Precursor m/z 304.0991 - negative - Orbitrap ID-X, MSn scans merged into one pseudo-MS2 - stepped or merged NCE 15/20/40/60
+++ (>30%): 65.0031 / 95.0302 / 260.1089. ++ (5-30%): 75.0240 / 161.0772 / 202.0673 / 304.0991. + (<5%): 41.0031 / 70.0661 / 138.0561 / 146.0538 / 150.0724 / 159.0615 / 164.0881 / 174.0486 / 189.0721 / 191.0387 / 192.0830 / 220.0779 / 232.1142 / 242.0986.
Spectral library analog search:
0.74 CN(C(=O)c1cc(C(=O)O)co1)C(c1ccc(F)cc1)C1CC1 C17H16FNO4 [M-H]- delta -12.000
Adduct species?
[M-H]-
Molecule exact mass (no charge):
305.1063
Composition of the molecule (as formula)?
C16H16FNO4
What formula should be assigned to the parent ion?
C16H15FNO4-
Which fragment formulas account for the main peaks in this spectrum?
260.1089 C15H15FNO2-, 202.0673 C12H9FNO-, 95.0302 C6H4F-, 75.0240 C6H3-, 65.0031 C4HO-
What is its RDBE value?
9
Structure, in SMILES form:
CCN(C(=O)c1cc(C(=O)O)co1)C(C)c1ccc(F)cc1
